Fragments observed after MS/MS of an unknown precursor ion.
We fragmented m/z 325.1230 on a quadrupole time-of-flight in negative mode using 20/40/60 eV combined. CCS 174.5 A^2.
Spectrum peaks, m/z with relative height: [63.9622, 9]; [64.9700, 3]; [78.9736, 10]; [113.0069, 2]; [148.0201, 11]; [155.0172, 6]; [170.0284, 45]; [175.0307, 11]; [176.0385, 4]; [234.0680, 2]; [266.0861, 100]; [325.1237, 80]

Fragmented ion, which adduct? [M-H]-
Suggest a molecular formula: C15H22N2O4S
Which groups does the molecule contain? amide; sulfonamide; benzene ring
Proposed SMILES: NC(=O)CC(NS(=O)(=O)Cc1ccccc1)C1CCOCC1
